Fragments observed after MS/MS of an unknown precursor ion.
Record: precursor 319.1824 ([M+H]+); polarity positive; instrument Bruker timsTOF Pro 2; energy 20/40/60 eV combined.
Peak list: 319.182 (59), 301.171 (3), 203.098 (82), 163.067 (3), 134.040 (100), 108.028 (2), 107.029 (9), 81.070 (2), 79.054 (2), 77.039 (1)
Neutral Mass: 318.1744
Formula: C18H23FN2O2
Rdbe: 8
Groups: alcohol; tertiary amine; nitrile; benzene ring; pyrrolidine; aryl fluoride
Name: 4-fluoro-3-{[2-(4-hydroxy-4-methyloxan-3-yl)pyrrolidin-1-yl]methyl}benzonitrile
Smiles: CC1(O)CCOCC1C1CCCN1Cc1cc(C#N)ccc1F
